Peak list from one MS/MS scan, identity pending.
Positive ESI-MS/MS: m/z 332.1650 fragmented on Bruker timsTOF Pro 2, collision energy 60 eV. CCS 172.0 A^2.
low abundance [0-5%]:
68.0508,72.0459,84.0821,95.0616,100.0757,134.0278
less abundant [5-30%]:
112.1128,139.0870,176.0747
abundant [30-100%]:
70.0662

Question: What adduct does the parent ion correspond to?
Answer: [M+H]+
Question: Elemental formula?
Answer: C14H25N3O4S
Question: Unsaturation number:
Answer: 4
Question: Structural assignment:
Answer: CCCS(=O)(=O)N1CCCC1C(=O)N1CCN(C(=O)CC)C1
